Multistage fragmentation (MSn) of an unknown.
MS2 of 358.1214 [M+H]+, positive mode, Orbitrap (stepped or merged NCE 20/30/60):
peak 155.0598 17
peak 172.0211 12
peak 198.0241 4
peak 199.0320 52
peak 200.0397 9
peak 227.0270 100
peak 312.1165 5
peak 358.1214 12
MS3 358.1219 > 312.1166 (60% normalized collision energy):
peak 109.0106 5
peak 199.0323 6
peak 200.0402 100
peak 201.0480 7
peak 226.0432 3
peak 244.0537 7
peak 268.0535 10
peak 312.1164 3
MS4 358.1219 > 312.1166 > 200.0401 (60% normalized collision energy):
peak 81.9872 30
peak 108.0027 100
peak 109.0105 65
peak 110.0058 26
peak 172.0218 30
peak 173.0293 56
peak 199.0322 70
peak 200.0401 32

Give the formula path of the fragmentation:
C18H20N3O3S+ -(CH2O2)-> C17H18N3OS+ -(C6H10NO)-> C11H8N2S+
Predicted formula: C18H19N3O3S. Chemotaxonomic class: Organic acids and derivatives > Carboxylic acids and derivatives > Amino acids, peptides, and analogues. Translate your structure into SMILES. n1c(-n2cccc2)sc2cc(C(=O)NC(C(=O)O)C(C)CC)ccc12. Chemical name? N-{[2-(1H-Pyrrol-1-yl)-1,3-benzothiazol-6-yl]carbonyl}-L-isoleucine.
